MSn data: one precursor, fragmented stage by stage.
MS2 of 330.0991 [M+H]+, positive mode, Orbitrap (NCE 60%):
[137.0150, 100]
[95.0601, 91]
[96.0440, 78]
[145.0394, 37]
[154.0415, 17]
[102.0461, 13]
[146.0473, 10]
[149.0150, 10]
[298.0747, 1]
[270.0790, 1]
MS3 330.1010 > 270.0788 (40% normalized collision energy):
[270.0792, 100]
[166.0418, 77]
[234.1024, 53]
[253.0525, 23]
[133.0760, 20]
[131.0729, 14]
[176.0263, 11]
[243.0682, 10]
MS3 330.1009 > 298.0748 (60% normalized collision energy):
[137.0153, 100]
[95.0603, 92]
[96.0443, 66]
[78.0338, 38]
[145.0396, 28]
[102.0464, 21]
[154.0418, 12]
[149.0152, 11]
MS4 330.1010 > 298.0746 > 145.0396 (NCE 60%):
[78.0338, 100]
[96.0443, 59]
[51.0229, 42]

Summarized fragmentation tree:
C17H17ClN3O2+ -(C2H4O2)-> C15H13ClN3+
C17H17ClN3O2+ -(CH4O)-> C16H13ClN3O+ -(C8H8ClN)-> C8H5N2O+
1. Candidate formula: C17H16ClN3O2
2. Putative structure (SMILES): COC(CNc1cc(=O)n2ccccc2n1)c1ccccc1Cl
